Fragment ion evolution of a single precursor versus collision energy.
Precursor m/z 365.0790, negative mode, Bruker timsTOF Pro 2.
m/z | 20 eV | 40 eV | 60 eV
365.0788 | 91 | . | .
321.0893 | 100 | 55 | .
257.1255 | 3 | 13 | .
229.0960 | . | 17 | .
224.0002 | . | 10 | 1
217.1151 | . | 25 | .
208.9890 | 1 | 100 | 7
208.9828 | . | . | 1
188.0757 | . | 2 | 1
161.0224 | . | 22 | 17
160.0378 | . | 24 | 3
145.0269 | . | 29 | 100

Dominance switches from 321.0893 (C13H16F3N2O2S-) to 145.0269 (C7H4F3-) across the collision energy range.
1. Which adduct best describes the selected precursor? [M-H]-
2. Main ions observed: 321.0893 C13H16F3N2O2S-, 224.0002 C7H5F3NO2S-, 208.9890 C7H4F3O2S-, 145.0269 C7H4F3-
3. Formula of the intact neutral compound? C14H17F3N2O4S
4. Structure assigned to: 2-{4-[4-(trifluoromethyl)benzenesulfonyl]piperazin-1-yl}propanoic acid
5. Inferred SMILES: CC(C(=O)O)N1CCN(S(=O)(=O)c2ccc(C(F)(F)F)cc2)CC1
